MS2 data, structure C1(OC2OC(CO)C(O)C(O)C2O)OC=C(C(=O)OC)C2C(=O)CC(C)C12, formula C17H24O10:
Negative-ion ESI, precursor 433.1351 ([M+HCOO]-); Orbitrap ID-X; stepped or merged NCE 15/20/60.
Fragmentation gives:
(44.998) 639 (CHO2-);
(68.998) 157 (C3HO2-);
(101.024) 339 (C4H5O3-);
(179.056) 250 (C6H11O6-);
(225.076) 1000 (C11H13O5-);
(433.134) 254
